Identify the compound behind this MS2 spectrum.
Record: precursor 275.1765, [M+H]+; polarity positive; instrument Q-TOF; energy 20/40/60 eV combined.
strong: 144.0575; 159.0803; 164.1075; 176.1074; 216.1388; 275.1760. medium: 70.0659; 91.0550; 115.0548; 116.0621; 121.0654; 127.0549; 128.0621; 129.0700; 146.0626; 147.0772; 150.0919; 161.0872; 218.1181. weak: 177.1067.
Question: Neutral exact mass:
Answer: 274.1681
Question: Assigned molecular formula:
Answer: C16H22N2O2
Question: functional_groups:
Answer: amide, methoxy, tertiary amine, benzene ring, pyrrolidine
Question: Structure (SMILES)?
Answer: COc1cccc(C2C(NC(C)=O)CCN2C2CC2)c1
Question: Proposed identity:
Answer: N-[1-cyclopropyl-2-(3-methoxyphenyl)pyrrolidin-3-yl]acetamide
